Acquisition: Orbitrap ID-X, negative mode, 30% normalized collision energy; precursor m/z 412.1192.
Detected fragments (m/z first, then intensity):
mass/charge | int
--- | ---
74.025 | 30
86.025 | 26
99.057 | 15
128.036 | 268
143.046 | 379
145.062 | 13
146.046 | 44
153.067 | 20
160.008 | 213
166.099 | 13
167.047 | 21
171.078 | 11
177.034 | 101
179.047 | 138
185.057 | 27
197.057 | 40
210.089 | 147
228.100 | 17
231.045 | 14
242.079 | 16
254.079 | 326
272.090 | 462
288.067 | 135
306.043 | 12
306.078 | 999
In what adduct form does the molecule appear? [M-H]-
Deduce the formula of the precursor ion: C17H22N3O7S-
Any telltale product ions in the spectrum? 74.025 = glycinate
Elemental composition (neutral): C17H23N3O7S
Groups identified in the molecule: carboxylic acid, amide, phenol, primary amine, thioether, benzene ring
What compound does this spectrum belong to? S-(4-Hydroxybenzyl)glutathione
Annotated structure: C(N)(CCC(=O)NC(CSCc1ccc(O)cc1)C(=O)NCC(=O)O)C(=O)O
Known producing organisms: Gastrodia elata
